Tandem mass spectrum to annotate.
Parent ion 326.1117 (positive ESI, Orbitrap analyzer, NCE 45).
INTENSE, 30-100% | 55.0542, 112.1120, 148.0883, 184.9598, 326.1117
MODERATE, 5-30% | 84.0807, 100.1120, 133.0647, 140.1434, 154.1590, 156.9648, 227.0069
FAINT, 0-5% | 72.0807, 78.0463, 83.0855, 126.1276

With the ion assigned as [M+H]+, the free molecule has mass 326.1117 - 1.0073 = 325.1044.
The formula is C16H24BrNO (+0.9 ppm, RDBE 5).
Formulas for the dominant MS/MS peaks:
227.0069 C10H12BrO+, loss of C6H13N
184.9598 C7H6BrO+, loss of C9H19N
148.0883 C10H12O+, loss of C6H13BrN
140.1434 C9H18N+, loss of C7H7BrO
112.1120 C7H14N+, loss of C9H11BrO
84.0807 C5H10N+, loss of C11H15BrO; tetrahydropyridinium (piperidine type)
55.0542 C4H7+, loss of C12H18BrNO
Cleavage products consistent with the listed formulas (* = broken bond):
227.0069 *CCCCOc1ccccc1Br
184.9598 *COc1ccccc1Br
148.0883 *CCCCOc1ccccc1*
140.1434 *CCCN1CCCCC1C
Answer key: 2-bromophenyl 4-(2-methyl-1-piperidinyl)butyl ether (C16H24BrNO); SMILES CC1CCCCN1CCCCOc1ccccc1Br
